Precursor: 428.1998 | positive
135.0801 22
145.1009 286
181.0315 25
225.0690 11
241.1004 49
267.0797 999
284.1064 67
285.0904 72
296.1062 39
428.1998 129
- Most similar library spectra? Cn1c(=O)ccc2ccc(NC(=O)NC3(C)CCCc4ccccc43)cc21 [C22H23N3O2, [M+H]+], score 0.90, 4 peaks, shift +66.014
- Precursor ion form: [M+H]+
- Possible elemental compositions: C15H25N9O6 (-0.6 ppm), C12H29ClF3N7O4 (+0.8 ppm), C23H29N3O3S (-1.0 ppm), C14H31FN7O3PS (-1.3 ppm), C19H31ClN5O2P (+5.0 ppm); 65 CHNOPSFCl formulas within 5 ppm
- Which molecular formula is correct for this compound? C23H29N3O3S
- Formula, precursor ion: C23H30N3O3S+
- What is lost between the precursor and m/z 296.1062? C10H12
- Can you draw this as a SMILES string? CN(C)S(=O)(=O)c1cccc2c1CCN(C(=O)NCC1(Cc3ccccc3)CC1)C2
- Which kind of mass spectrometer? Orbitrap ID-X
- Collision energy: NCE 20
